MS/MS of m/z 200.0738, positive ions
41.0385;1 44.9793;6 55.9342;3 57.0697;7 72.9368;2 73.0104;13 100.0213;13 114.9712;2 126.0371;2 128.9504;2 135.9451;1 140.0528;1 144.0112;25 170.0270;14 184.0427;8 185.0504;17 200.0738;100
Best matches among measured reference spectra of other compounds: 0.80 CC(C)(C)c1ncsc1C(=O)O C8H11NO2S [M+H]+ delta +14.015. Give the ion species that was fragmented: [M+H]+. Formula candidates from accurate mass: C9H13NO2S (-0.9 ppm), C4H14ClN5S (+3.4 ppm), C6H11F2NO4 (+4.6 ppm); 4 CHNOPSFCl formulas within 5 ppm. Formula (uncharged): C9H13NO2S. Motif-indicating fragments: 57.0697 = butyl cation. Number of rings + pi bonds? 4. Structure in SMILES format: c1(C(=O)O)sc(C(C)(C)C)nc1C. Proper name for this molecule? 2-tert-butyl-4-methyl-1,3-thiazole-5-carboxylic acid. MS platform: Orbitrap ID-X. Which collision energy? merged NCE 20/45/60.
